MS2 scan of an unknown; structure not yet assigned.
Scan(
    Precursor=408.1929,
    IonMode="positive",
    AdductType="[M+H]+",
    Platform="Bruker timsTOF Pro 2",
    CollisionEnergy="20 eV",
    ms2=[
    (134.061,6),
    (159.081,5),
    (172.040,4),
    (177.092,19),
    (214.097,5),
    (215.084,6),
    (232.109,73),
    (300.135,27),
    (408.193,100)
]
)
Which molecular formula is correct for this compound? C23H25N3O4. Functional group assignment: amide, lactam, benzene ring, piperazine. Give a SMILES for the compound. Cc1ccccc1OCCCC(=O)N1CCNC(=O)C1Cc1nc2ccccc2o1.
